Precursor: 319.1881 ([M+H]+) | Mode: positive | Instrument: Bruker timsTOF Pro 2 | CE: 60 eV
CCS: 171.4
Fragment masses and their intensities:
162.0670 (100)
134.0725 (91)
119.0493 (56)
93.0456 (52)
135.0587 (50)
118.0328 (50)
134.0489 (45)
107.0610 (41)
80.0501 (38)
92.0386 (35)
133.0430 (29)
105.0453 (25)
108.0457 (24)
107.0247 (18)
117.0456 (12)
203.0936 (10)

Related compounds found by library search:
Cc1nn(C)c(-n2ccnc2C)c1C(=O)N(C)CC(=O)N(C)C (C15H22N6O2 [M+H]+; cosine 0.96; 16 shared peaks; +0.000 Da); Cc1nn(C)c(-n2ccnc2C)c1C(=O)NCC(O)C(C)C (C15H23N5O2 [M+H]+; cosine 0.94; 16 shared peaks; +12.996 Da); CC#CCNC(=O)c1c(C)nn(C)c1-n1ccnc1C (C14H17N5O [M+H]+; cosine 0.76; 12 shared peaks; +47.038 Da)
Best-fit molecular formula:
C15H22N6O2
Give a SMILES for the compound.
Cc1nn(C)c(-n2ccnc2C)c1C(=O)N(CC(N)=O)C(C)C
Name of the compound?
2-{1-[1,3-dimethyl-5-(2-methyl-1H-imidazol-1-yl)-1H-pyrazol-4-yl]-N-(propan-2-yl)formamido}acetamide
